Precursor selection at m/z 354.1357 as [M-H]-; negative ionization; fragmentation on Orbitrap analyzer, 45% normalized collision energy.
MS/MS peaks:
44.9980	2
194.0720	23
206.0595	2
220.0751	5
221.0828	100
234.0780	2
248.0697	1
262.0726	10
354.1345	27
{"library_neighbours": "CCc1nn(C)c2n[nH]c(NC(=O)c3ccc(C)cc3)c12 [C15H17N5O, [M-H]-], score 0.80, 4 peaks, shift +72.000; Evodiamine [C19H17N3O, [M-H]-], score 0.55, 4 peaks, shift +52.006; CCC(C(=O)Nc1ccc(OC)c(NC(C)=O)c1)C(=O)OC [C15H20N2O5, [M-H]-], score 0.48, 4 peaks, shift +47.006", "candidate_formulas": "C13H27ClN3O4P (+0.6 ppm), C21H17N5O (-0.9 ppm), C11H23F2N7S2 (+1.5 ppm), C12H23ClFN5O4 (+2.0 ppm); 29 CHNOPSFCl formulas within 5 ppm", "formula": "C21H17N5O", "fragments": "262.0726 C14H8N5O-, 221.0828 C13H9N4-, 194.0720 C12H8N3-", "neutral_losses": "C7H8 (toluene) to 262.0726", "smiles": "O=C1Nc2cc3[nH]nc(-c4ccncc4)c3cc2CN1Cc1ccccc1"}
